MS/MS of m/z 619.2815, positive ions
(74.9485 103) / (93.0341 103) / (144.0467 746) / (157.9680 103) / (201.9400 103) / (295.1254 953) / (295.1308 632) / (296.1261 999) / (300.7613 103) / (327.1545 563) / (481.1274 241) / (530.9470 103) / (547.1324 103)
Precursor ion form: [2M+H]+
Identify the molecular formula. C19H19NO3
Give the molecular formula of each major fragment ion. 296.1261 C18H18NO3+; 93.0341 C6H5O+
Structure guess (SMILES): CCc1ccccc1C(=O)N1CCc2cccc(C(=O)O)c2C1
Instrument: Bruker timsTOF Pro 2
CE: 40 eV
CCS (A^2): 239.1
